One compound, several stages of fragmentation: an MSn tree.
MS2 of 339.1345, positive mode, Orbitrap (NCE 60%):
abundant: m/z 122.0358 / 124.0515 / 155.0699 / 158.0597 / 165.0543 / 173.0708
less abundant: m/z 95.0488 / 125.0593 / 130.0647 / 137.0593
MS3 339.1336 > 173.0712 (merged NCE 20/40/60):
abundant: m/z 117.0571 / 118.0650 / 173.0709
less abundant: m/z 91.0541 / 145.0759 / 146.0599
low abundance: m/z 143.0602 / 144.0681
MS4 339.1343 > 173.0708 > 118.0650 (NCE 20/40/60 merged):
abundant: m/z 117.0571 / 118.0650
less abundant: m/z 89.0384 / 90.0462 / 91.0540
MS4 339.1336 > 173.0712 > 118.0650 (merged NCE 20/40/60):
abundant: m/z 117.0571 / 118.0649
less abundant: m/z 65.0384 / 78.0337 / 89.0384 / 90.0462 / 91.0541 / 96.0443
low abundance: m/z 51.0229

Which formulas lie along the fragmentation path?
C19H19N2O4+ -(C9H10O3)-> C10H9N2O+ -(C2HNO)-> C8H8N+
C19H19N2O4+ -(C9H10O3)-> C10H9N2O+ -(C2HNO)-> C8H8N+
Question: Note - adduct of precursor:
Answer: [M+H]+
Question: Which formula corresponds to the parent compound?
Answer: C19H18N2O4
Question: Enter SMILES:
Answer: COc1cc(OC)cc(C(=O)NCc2ccc(-c3ccoc3)nc2)c1
